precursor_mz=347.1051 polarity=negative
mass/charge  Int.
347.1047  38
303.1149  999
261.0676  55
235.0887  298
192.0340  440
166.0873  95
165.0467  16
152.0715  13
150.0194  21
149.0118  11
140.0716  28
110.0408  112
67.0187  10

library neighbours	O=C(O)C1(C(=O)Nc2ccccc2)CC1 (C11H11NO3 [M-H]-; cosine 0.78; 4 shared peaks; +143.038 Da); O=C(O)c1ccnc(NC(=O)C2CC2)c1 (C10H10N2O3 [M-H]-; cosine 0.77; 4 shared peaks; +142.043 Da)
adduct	[M-H]-
candidate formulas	C17H17FN2O5 (+0.7 ppm), C12H27Cl2N2O3P (-3.6 ppm), C15H14F2N6O2 (-6.5 ppm), C14H17N6O3P (+6.9 ppm); 98 CHNOPSFCl formulas within 10 ppm
formula	C17H17FN2O5
fragments	303.1149 C16H16FN2O3-; 235.0887 C12H12FN2O2-; 192.0340 C9H5FN2O2-; 166.0873 C9H12NO2-; 110.0408 C6H5FN-
neutral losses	CO2 (carbon dioxide) to 303.1149
smiles	CC(C)N(CC(=O)Nc1ccc(F)cc1)C(=O)c1ccc(C(=O)O)o1
instrument	Bruker timsTOF Pro 2
collision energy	stepped 20/40/60 eV
ccs	258.9
